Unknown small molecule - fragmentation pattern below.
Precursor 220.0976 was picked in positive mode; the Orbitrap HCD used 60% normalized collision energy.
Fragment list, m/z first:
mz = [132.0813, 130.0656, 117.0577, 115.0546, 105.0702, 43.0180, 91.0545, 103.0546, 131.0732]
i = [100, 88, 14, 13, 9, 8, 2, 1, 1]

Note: [M+H]+ assumed; M = 220.0976 - 1.0073 = 219.0903 Da.
Mass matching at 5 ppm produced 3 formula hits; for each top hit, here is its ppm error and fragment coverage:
C9H14FNO4 -1.7 ppm, 3%
C12H13NO3 +3.6 ppm, 100%
C10H15F2NS +4.5 ppm, 5%
Unlike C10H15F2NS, C12H13NO3 can explain m/z 43.0180, namely as C2H3O+.
Of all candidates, C12H13NO3 explains the product ions best (+3.6 ppm, RDBE 7).
Given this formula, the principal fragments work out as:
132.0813 C9H10N+, loss of C3H4O3
130.0656 C9H8N+, loss of C3H6O3
117.0577 C8H7N+, loss of C4H7O3
115.0546 C9H7+, loss of C3H7NO3
105.0702 C8H9+, loss of C4H5NO3
43.0180 C2H3O+, loss of C10H11NO2
Q: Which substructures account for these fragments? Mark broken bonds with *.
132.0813 *C1Cc2ccccc2CN1*
130.0656 *C1Cc2ccccc2CN1*
105.0702 *Cc1ccccc1C*
Confirmed: c1ccc2c(c1)CN(C(C)=O)C(C(=O)O)C2 (C12H13NO3).
